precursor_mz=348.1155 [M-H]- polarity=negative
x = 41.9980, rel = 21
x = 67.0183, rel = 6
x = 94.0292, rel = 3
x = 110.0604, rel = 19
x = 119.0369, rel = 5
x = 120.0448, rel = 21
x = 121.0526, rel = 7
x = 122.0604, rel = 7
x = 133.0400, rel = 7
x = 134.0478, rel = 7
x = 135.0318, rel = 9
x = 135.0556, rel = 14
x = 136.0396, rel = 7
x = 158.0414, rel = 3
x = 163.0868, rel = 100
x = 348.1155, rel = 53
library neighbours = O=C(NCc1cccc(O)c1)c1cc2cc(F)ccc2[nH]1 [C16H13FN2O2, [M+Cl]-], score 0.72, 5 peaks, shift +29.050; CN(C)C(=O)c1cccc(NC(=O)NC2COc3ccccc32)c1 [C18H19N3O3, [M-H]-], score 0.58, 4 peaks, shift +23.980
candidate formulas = C13H26Cl2FNO4 (+1.4 ppm), C10H25FN3O5PS (-2.5 ppm), C17H17F2N3O3 (-2.9 ppm); 41 CHNOPSFCl formulas within 5 ppm
formula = C17H17F2N3O3
diagnostic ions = 41.9980 = cyanate
smiles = CC(C(=O)Nc1cccc(OC(F)F)c1)n1nc2c(cc1=O)CCC2
instrument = Orbitrap ID-X
collision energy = stepped or merged NCE 20/30/60
